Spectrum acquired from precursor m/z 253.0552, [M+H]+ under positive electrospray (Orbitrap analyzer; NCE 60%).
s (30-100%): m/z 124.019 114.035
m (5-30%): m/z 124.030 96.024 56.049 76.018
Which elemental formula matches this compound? C10H9FN4OS
Tentative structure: Fc1ccc(C(=O)Nc2nnc(CC)s2)cn1
Proper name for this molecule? N-(5-Ethyl-1,3,4-thiadiazol-2-yl)-6-fluoropyridine-3-carboxamide
